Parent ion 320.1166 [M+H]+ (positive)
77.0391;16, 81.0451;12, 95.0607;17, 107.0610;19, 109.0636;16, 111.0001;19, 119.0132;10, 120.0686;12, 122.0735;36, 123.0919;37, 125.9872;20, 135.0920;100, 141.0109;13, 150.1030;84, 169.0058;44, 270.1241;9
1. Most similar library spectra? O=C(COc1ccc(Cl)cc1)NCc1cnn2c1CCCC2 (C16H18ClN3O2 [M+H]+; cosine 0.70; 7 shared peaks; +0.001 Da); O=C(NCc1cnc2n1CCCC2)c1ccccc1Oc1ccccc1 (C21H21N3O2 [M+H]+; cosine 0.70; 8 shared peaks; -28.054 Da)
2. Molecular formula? C16H18ClN3O2
3. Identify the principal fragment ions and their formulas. 169.0058 C8H6ClO2+, 150.1030 C8H12N3+, 135.0920 C8H11N2+, 123.0919 C7H11N2+, 111.0001 C6H4Cl+
4. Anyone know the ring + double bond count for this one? 9
5. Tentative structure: COc1ccc(C(=O)NCc2cnc3n2CCCC3)cc1Cl
6. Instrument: Bruker timsTOF Pro 2
7. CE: 60 eV
8. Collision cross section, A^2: 182.0
